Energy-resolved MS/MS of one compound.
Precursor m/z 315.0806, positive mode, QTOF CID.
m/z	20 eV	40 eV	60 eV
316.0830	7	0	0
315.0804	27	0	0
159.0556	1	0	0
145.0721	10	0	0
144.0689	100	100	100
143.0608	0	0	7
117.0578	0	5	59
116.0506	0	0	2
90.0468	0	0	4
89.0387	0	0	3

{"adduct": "[M+H]+", "fragments": "144.0689 C9H8N2+", "formula": "C16H14N2O3S", "smiles": "COc1cccc(S(=O)(=O)Nc2cccc3cccnc23)c1"}
